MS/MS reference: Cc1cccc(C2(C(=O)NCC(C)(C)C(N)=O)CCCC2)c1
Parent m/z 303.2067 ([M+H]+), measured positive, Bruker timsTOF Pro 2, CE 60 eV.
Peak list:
77.040	0.05
79.056	0.06
103.055	0.06
105.071	1.00
159.117	0.03
